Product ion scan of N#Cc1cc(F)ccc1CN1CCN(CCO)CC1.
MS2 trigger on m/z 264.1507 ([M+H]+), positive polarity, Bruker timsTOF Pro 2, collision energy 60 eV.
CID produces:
70.066 12 C4H8N+
72.083 4 C4H10N+
83.030 4
83.062 14 C4H7N2+
84.069 16 C4H8N2+
88.077 6 C4H10NO+
97.077 11 C5H9N2+
99.092 70 C5H11N2+
107.030 89 C7H4F+
108.029 22
129.047 2
134.041 100 C8H5FN+
